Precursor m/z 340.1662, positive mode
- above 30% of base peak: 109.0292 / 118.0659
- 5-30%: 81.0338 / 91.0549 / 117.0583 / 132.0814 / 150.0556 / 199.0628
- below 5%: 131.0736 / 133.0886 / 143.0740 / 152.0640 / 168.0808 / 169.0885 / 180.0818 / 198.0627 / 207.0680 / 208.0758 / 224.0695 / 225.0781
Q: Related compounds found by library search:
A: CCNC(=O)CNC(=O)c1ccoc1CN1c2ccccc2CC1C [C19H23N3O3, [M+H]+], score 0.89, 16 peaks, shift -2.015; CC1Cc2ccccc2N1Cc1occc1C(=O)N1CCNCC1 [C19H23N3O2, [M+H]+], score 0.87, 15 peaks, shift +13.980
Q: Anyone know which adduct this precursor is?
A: [M+H]+
Q: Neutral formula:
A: C19H21N3O3
Q: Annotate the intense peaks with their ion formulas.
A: 150.0556 C8H8NO2+; 118.0659 C8H8N+; 109.0292 C6H5O2+; 91.0549 C7H7+; 81.0338 C5H5O+
Q: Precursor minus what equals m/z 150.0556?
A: C11H14N2O
Q: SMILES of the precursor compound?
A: c1(CN2c3ccccc3CC2C)occc1C(=O)N1CCNC(=O)C1
Q: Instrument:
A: Bruker timsTOF Pro 2
Q: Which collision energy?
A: 60 eV
Q: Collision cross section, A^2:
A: 181.3
